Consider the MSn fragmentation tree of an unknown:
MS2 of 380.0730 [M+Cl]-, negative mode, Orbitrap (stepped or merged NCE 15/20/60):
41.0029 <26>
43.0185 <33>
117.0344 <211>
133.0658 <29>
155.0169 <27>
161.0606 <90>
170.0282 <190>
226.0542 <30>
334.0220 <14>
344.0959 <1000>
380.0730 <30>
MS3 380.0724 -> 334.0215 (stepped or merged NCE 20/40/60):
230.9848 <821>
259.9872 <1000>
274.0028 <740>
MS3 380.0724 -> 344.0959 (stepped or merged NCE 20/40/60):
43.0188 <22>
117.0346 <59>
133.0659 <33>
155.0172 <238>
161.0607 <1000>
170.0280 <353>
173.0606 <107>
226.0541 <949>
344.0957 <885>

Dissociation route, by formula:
C18H19ClNO4S- -(ClH)-> C18H18NO4S-
Question: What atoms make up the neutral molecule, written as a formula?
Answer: C18H19NO4S
Question: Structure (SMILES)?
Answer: Cc1cccc(S(=O)(=O)NCCC(O)c2cc3ccccc3o2)c1
